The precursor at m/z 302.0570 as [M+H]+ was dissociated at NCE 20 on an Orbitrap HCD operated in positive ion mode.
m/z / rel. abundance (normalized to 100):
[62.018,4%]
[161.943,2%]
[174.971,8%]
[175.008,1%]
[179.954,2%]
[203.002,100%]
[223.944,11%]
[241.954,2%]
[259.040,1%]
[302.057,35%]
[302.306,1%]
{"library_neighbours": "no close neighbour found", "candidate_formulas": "C11H13Cl2N5O (0.0 ppm), C7H13F5NO4P (-1.7 ppm), C14H14ClF2NS (-2.1 ppm), C15H9F2N3S (+4.0 ppm), C15H4FN7 (-5.0 ppm); 27 CHNOPSFCl formulas within 5 ppm", "formula": "C11H13Cl2N5O", "fragments": "203.002 C9H9Cl2O+, 174.971 C7H5Cl2O+", "rdbe": "7", "groups": "benzene ring, aryl chloride", "smiles": "CCOc1c(Cl)cc(Cl)cc1CNc1nnnn1C"}
